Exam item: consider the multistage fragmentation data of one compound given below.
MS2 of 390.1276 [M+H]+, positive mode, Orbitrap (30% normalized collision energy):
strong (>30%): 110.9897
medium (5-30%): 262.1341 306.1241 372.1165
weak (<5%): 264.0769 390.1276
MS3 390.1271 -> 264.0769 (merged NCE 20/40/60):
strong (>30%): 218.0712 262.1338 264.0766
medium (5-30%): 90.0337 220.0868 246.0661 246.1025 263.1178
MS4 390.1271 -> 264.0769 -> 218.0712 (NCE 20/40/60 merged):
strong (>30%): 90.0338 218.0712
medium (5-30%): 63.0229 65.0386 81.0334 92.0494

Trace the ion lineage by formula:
C22H20N3O2S+ -(C7H10S)-> C15H10N3O2+ -(CH2O2)-> C14H8N3+
formula: C22H19N3O2S
smiles: CC(C)c1ccc(NC(=O)c2cccs2)c(-c2nc3ccccc3[nH]c2=O)c1
